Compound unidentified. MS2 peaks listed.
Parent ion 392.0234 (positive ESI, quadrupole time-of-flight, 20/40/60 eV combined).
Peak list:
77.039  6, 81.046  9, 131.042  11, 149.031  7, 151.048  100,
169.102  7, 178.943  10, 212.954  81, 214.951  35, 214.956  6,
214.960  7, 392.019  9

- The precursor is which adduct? [M+H]+
- Proposed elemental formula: C14H13BrF3N3O2
- SMILES: Cn1ncc(C(F)(F)F)c1CNCc1cc(Br)c2c(c1)OCO2
